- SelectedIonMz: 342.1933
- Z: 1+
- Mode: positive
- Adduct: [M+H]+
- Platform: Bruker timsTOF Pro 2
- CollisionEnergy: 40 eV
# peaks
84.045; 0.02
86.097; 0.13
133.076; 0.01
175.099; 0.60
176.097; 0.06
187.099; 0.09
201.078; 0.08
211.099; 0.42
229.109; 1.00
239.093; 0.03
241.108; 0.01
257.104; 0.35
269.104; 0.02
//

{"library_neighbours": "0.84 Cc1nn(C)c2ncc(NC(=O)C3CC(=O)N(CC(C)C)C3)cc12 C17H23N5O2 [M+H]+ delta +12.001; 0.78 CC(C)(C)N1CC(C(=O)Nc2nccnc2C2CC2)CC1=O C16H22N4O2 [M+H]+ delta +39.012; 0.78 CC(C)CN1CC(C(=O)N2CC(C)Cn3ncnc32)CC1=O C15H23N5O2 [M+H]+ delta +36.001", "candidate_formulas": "C15H24FN5O3 (-0.9 ppm), C18H23N5O2 (+2.5 ppm), C12H25F2N5O4 (-4.2 ppm), C13H21F2N9 (-8.1 ppm); 32 CHNOPSFCl formulas within 10 ppm", "formula": "C18H23N5O2", "smiles": "Cc1ccc(-c2nnc(NC(=O)C3CC(=O)N(CC(C)C)C3)[nH]2)cc1"}
